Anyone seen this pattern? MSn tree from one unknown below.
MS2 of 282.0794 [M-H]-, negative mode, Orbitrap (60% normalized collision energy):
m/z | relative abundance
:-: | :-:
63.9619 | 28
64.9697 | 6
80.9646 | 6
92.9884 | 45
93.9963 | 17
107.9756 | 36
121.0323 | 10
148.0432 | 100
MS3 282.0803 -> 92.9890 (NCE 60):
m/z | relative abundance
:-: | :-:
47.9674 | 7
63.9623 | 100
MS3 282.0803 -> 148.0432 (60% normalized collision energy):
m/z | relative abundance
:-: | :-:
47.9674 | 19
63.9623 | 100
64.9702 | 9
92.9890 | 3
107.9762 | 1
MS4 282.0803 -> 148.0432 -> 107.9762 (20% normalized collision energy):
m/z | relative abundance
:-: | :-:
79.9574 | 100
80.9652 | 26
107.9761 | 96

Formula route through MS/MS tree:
C13H16NO4S- -(C12H13O2)-> CH3NO2S-
C13H16NO4S- -(C8H6O2)-> C5H10NO2S-
1. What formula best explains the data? C13H17NO4S
2. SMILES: CN(Cc1ccc(C(=O)O)cc1)S(=O)(=O)CC1CC1
